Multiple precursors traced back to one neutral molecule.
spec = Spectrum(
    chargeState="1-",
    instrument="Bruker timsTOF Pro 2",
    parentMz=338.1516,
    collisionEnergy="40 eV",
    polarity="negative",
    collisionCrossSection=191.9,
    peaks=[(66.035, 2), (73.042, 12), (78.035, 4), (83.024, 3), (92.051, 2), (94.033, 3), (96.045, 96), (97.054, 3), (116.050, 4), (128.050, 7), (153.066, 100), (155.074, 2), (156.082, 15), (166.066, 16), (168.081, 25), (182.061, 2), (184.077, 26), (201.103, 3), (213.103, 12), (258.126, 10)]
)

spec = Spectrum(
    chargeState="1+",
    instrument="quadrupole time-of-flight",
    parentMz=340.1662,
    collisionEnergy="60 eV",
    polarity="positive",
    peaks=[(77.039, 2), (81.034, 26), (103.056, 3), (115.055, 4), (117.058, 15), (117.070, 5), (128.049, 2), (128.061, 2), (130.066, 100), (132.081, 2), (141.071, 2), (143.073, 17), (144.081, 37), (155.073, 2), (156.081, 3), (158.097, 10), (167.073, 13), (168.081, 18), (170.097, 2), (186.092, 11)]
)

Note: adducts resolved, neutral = 339.1589 from 338.1516 as [M-H]-, 339.1589 from 340.1662 as [M+H]+.
Provide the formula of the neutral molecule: C19H21N3O3. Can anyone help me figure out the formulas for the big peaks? from the [M-H]- precursor, 184.077 C12H10NO-, 168.081 C12H10N-, 166.066 C12H8N-, 153.066 C7H9N2O2-, 96.045 C5H6NO-. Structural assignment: O=C(CCCc1c[nH]c2ccccc12)NCC(=O)NCc1ccco1. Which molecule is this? N-({[(furan-2-yl)methyl]carbamoyl}methyl)-4-(1H-indol-3-yl)butanamide.
